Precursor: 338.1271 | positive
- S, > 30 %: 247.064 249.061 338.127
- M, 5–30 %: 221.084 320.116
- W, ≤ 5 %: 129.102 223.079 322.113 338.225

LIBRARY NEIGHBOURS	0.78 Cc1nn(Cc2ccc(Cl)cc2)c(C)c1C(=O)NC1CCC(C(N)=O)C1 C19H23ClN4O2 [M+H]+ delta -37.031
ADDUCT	[M+H]+
CANDIDATE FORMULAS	C16H20ClN3O3 (+1.5 ppm), C15H20N3O4P (+2.0 ppm), C17H23NO2S2 (+8.3 ppm); 61 CHNOPSFCl formulas within 10 ppm
FORMULA	C16H20ClN3O3
FRAGMENTS	320.116 C16H19ClN3O2+; 247.064 C13H12ClN2O+; 221.084 C12H14ClN2+
SMILES	CC(C)c1c(C(=O)NC(CO)CO)cnn1-c1ccccc1Cl
INSTRUMENT	Bruker timsTOF Pro 2
COLLISION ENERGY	20 eV
CCS	180.5
